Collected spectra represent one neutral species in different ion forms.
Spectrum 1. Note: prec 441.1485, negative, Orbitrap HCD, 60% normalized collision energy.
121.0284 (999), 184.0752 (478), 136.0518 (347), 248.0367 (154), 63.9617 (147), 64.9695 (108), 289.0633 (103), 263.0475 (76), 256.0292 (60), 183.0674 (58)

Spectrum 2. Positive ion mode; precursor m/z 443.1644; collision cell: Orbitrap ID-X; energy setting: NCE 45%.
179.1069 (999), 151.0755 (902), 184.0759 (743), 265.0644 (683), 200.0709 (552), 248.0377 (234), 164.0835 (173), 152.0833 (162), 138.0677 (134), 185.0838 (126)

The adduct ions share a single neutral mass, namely 442.1558 from 441.1485 as [M-H]-, 442.1571 from 443.1644 as [M+H]+.
Candidate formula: C23H26N2O5S
Formula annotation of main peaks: from the [M+H]+ precursor, 265.0644 C12H13N2O3S+; 248.0377 C12H10NO3S+; 184.0759 C12H10NO+; 179.1069 C11H15O2+; 151.0755 C9H11O2+
Enter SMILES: c12c3cc(S(=O)(=O)NC(C)Cc4ccc(OC)c(OC)c4)cc1c(C)cc(=O)n2CC3
